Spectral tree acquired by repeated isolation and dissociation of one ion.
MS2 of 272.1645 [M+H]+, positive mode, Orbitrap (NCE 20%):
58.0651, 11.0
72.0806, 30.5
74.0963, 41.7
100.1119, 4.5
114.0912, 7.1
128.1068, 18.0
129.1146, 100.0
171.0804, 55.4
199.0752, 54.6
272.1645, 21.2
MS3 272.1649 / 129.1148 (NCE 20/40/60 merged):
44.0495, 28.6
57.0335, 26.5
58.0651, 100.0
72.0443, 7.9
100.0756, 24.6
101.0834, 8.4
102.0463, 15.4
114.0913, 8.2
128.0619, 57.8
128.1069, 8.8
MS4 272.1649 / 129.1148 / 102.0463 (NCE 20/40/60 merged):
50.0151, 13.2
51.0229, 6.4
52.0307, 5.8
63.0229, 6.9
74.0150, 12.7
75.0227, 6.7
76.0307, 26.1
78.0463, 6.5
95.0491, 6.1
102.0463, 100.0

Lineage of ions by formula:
C17H22NO2+, minus C10H7O gives C7H15NO+
1. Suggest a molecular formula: C17H21NO2
2. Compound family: Naphthalenes
3. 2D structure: CCN(CC)C(=O)C(C)Oc1cccc2ccccc12
4. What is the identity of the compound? Napropamide
